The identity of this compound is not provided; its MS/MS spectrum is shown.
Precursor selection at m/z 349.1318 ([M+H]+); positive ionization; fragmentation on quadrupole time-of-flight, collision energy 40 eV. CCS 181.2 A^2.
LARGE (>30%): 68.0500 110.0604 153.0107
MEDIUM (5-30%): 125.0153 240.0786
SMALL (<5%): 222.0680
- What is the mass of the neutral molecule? 348.1241
- What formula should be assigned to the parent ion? C18H22ClN2O3+
- Major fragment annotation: 240.0786 C12H15ClNO2+, 222.0680 C12H13ClNO+, 153.0107 C8H6ClO+, 125.0153 C7H6Cl+, 110.0604 C6H8NO+, 68.0500 C4H6N+
- Identify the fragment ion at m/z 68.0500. C4H6N+
- Loss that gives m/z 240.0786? C6H7NO
- List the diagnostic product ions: 125.0153 = chlorobenzyl
- Formula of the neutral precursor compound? C18H21ClN2O3
- Double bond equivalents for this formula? 9
- Substructure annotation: amide, benzene ring, pyrrolidine, aryl chloride
- Elucidated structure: C1(OCc2c(C)noc2C)CCN(C(=O)c2cccc(Cl)c2C)C1
- Compound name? 4-({[1-(3-chloro-2-methylbenzoyl)pyrrolidin-3-yl]oxy}methyl)-3,5-dimethyl-1,2-oxazole
